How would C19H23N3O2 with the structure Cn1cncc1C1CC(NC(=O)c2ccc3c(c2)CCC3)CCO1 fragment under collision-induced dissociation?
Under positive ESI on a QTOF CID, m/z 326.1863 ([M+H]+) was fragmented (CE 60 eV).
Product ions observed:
#;m/z;Rel. Int.;Annotation
1;77.039;10;C6H5+
2;83.049;38;C5H7O+
3;83.061;51;C4H7N2+
4;91.055;26;C7H7+
5;93.057;14;C6H7N+
6;94.065;14;C6H8N+
7;106.065;18;C7H8N+
8;108.081;17;
9;109.076;18;C6H9N2+
10;111.056;13;C5H7N2O+
11;115.055;47;C9H7+
12;117.070;69;C9H9+
13;135.092;39;C8H11N2+
14;145.065;100;C10H9O+
CCS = 187.9
